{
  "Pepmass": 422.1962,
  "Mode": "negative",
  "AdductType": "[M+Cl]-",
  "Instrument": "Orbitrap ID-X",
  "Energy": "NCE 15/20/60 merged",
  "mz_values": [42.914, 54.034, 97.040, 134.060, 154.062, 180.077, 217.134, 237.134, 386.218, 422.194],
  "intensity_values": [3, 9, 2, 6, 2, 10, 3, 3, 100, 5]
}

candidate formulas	C20H29N5O3 (-0.6 ppm), C15H30ClN9O (+1.6 ppm), C13H35ClN7O2P (-2.7 ppm), C17H30FN5O4 (-3.6 ppm); 23 CHNOPSFCl formulas within 5 ppm
formula	C20H29N5O3
fragments	386.218 C20H28N5O3-, 217.134 C13H17N2O-, 54.034 C3H4N-
neutral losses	ClH (hydrogen chloride) to 386.218
name	urapidil
smiles	COc1ccccc1N1CCN(CCCNc2cc(=O)n(C)c(=O)n2C)CC1
